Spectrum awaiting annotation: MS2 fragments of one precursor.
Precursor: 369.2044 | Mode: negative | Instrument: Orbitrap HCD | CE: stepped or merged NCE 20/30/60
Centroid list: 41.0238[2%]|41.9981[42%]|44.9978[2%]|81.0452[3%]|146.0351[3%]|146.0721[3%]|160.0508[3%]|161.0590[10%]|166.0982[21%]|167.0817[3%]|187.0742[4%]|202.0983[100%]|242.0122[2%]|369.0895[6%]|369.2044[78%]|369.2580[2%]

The [M-H]- assignment implies a neutral mass of 369.2044 + 1.0073 = 370.2117 Da.
A 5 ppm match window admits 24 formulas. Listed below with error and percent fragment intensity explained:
C19H26N6O2 -0.1 ppm, 98%
C10H28FN10O2P -0.4 ppm, 95%
C16H27FN6O3 -3.2 ppm, 96%
C17H31N4O3P -4.6 ppm, 94%
C19H26N6O2 is favoured by the fragmentation data (-0.1 ppm; RDBE 10).
Main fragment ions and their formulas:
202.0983 C11H12N3O-, loss of C8H13N3O
166.0982 C8H12N3O-, loss of C11H13N3O
160.0508 C8H6N3O-, loss of C11H19N3O
81.0452 C4H5N2-, loss of C15H20N4O2
41.9981 CNO-, loss of C18H25N5O; cyanate
Suggested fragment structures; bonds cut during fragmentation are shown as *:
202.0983 *C1CC(=O)N(C2CC2)C1c1ccnn1C
166.0982 *NC(=O)Cc1c(C)nn(C)c1C
160.0508 *C1CC(=O)N(*)C1c1ccnn1C
81.0452 *c1ccnn1C
Everything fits Cc1nn(C)c(C)c1CC(=O)NC1CC(=O)N(C2CC2)C1c1ccnn1C, a C19H26N6O2 molecule.
This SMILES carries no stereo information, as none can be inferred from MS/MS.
